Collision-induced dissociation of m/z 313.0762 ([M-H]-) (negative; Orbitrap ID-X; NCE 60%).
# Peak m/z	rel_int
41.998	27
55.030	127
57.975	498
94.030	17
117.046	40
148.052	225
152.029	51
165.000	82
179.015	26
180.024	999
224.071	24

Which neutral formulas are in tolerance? C14H16ClFN2O3 (+0.4 ppm), C15H14N4O2S (-0.9 ppm), C15H20ClO3P (-1.2 ppm), C10H17F3N4S2 (-3.8 ppm), C12H20F2O3S2 (+4.1 ppm); 30 CHNOPSFCl formulas within 5 ppm. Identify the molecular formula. C15H14N4O2S. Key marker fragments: 41.998 = cyanate. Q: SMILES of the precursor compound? c1(SCC(=O)Nc2ccccc2)nnc(-c2ccco2)n1C. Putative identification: 2-{[5-(furan-2-yl)-4-methyl-4H-1,2,4-triazol-3-yl]sulfanyl}-N-phenylacetamide.
